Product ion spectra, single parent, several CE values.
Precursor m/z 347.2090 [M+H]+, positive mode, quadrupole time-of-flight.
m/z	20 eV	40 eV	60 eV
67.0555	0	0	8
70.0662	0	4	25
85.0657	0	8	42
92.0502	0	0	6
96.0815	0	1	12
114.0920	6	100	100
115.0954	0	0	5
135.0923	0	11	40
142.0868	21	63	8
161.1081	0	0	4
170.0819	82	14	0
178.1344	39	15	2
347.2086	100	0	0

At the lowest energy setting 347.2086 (C18H27N4O3+) is the base peak; at the highest, 114.0920 (C6H12NO+) is.
1. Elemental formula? C18H26N4O3
2. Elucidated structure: Cc1ccnc(N2CCN(C(=O)CN3CCCCC(O)C3=O)CC2)c1
